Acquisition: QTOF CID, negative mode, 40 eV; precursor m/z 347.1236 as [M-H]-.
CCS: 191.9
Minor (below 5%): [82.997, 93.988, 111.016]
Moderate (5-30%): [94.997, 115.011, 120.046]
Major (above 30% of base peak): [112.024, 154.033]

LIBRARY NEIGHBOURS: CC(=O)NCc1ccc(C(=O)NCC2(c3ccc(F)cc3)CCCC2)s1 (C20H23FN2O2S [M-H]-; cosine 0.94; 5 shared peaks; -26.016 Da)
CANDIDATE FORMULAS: C18H21FN2O2S (+0.3 ppm), C13H21F5N2OS (+4.0 ppm), C14H22F5O2P (+9.0 ppm); 83 CHNOPSFCl formulas within 10 ppm
FORMULA: C18H21FN2O2S
SMILES: CC(=O)NCc1ccc(C(=O)NCC(C)(C)c2ccc(F)cc2)s1
